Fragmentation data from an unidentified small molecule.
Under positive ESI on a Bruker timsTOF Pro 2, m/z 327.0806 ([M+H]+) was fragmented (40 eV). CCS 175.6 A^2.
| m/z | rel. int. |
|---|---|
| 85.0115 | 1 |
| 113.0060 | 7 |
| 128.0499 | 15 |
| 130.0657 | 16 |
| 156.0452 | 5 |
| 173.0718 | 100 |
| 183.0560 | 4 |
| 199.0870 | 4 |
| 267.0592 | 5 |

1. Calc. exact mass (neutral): 326.0725
2. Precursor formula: C17H15N2O3S+
3. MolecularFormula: C17H14N2O3S
4. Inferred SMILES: O=C(O)CC(NC(=O)c1cncc2ccccc12)c1cccs1
